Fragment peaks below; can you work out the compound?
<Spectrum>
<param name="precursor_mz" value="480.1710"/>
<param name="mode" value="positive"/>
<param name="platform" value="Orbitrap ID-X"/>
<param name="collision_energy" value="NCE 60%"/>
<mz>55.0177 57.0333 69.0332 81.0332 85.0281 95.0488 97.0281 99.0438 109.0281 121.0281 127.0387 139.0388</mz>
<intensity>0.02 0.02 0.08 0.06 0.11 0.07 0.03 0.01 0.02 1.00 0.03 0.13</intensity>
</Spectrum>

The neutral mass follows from [M+NH4]+ as 480.1710 - 18.0338 = 462.1372 Da.
165 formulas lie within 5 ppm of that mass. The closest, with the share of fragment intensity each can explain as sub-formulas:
C19H26O13 -0.4 ppm, 100%
C19H17F3N8O3 -0.9 ppm, 100%
C22H29Cl2FO5 -0.9 ppm, 100%
C14H23N8O8P -1.0 ppm, 100%
Tied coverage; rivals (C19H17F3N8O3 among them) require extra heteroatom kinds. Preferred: C19H26O13, -0.4 ppm, RDBE 7.
Peak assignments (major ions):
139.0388 C7H7O3+, loss of C12H23NO10
121.0281 C7H5O2+, loss of C12H25NO11
95.0488 C6H7O+, loss of C13H23NO12
85.0281 C4H5O2+, loss of C15H25NO11
69.0332 C4H5O+, loss of C15H25NO12
Can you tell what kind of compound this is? Organooxygen compounds / Carbohydrates and carbohydrate conjugates
Note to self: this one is O=C(OCC1OC(OC2(CO)OC(CO)C(O)C2O)C(O)C(O)C1O)c1ccc(O)cc1, C19H26O13.
